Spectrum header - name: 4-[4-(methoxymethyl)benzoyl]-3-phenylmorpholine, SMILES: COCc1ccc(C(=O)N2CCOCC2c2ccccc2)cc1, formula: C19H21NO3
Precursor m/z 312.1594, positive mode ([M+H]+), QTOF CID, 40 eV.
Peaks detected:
strong (>30%): 149.061 [C9H9O2+] 89.039 [C7H5+]
medium (5-30%): 192.103 [C11H14NO2+] 121.066 [C8H9O+] 161.085 [C10H11NO+]
weak (<5%): 148.077 [C9H10NO+] 118.042 [C8H6O+]
